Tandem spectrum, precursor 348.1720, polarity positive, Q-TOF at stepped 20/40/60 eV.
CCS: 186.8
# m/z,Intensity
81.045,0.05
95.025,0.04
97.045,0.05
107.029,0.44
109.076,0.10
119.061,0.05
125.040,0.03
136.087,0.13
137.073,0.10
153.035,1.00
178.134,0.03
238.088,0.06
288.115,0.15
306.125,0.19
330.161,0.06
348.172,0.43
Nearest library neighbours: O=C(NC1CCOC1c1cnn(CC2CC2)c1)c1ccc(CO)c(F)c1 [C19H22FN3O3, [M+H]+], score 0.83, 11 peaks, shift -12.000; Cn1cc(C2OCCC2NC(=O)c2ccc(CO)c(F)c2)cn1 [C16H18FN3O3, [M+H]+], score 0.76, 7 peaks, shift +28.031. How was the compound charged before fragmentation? [M+H]+. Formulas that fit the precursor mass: C18H22FN3O3 (+0.6 ppm), C12H23FN7O2P (+3.6 ppm), C12H24F3N3O5 (-6.0 ppm); 49 CHNOPSFCl formulas within 10 ppm. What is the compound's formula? C18H22FN3O3. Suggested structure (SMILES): CC(C)n1nccc1C1OCCC1NC(=O)c1ccc(CO)c(F)c1.
